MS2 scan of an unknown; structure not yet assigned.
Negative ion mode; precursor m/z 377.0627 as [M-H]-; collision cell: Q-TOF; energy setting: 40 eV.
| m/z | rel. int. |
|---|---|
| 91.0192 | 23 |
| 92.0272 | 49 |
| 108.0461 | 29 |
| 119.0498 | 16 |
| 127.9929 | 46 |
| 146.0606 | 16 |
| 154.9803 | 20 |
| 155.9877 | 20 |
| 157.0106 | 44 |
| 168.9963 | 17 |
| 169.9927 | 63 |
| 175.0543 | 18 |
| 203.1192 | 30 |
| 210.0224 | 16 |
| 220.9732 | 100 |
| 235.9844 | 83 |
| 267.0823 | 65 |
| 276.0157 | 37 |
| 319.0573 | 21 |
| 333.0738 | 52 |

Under [M-H]-, neutral M equals 377.0627 + 1.0073 = 378.0700 Da.
The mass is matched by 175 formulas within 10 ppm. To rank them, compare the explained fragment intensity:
C14H16F2N2O6S +0.7 ppm, 100%
C10H15FN8O3S2 +1.9 ppm, 100%
C17H18N2O4S2 -2.2 ppm, 100%
C17H18N2O4S2 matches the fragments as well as C14H16F2N2O6S; still, the formula is C14H16F2N2O6S (+0.7 ppm, RDBE 7).
Reading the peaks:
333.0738 C13H15F2N2O4S-, loss of carbon dioxide (CO2)
267.0823 C12H15N2O3S-, loss of C2F2O3
235.9844 C7H4F2NO4S-, loss of C7H11NO2
220.9732 C7H3F2O4S-, loss of C7H12N2O2
92.0272 C6H4O-, loss of C8H11F2N2O5S
It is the C14H16F2N2O6S compound drawn as C1(NS(=O)(=O)c2ccc3c(c2)OC(F)(F)O3)CCN(CC(=O)O)CC1.
